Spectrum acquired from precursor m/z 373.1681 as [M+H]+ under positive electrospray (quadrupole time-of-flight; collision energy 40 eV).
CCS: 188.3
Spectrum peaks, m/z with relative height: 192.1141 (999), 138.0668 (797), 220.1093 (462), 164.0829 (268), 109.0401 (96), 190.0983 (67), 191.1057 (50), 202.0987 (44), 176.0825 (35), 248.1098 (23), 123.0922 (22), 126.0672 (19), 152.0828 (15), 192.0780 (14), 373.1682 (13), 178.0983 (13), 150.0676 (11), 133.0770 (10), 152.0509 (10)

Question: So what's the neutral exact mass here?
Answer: 372.1598
Question: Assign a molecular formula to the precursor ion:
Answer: C19H22FN4O3+
Question: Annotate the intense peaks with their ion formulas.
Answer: 109.0401 C5H5N2O+
Question: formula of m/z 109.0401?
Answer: C5H5N2O+
Question: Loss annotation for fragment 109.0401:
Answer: C14H17FN2O2
Question: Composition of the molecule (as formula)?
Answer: C19H21FN4O3
Question: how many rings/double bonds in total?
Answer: 11
Question: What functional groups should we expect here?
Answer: amide, methoxy, benzene ring, piperidine, pyrimidine, aryl fluoride
Question: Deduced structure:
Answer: c12cc(F)ccc1OCCN2C(=O)C1CCN(c2nccc(OC)n2)CC1
